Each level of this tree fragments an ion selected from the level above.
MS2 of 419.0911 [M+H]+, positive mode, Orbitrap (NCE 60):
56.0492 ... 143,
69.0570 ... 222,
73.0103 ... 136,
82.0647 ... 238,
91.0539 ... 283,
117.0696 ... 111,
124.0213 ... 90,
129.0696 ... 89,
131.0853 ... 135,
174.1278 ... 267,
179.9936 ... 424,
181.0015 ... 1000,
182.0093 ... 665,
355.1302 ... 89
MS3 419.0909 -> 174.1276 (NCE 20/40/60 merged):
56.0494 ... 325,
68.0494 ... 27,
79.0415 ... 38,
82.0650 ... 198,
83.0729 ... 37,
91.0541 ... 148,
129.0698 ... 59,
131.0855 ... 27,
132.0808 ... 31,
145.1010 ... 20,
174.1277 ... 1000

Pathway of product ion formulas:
C20H23N2O2S3+ -(C8H7NO2S3)-> C12H16N+
{"formula": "C20H22N2O2S3", "name": "4-BENZYL-1-{[4-(4-METHYL-1,3-THIAZOL-2-YL)THIOPHEN-2-YL]SULFONYL}PIPERIDINE", "smiles": "C1(Cc2ccccc2)CCN(S(=O)(=O)c2cc(-c3nc(C)cs3)cs2)CC1"}
